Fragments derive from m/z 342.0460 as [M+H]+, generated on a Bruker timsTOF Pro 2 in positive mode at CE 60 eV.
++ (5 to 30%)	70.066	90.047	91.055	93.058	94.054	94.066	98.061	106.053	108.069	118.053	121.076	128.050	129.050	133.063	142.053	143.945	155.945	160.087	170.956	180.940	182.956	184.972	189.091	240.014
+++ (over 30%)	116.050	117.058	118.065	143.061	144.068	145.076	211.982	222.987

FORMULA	C13H16BrN3O3
SMILES	CCOC(=O)c1nc(N2CCC(C(N)=O)C2)ccc1Br
